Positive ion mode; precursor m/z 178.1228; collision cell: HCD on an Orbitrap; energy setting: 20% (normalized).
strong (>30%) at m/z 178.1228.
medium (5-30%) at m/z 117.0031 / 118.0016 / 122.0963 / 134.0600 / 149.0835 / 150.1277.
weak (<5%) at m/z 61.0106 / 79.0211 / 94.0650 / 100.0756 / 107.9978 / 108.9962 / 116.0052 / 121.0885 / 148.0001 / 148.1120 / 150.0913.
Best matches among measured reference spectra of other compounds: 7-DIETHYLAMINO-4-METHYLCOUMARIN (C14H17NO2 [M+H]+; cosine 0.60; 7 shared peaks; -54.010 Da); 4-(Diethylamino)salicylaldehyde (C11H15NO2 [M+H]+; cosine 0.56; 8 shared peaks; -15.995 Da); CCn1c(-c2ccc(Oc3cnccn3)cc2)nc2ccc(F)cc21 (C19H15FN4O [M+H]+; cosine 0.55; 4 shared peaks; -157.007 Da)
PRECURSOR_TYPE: [M+H]+
What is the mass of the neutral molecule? 177.1154
Formula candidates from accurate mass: C11H15NO (+0.9 ppm)
Provide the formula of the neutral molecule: C11H15NO
Major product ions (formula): 150.1277 C10H16N+, 150.0913 C9H12NO+, 149.0835 C9H11NO+, 134.0600 C8H8NO+, 122.0963 C8H12N+
Sum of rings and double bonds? 5
Which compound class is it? Benzoyl derivatives
Q: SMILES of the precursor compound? CCN(CC)c1ccc(C=O)cc1
Exam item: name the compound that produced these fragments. 4-(Diethylamino)benzaldehyde
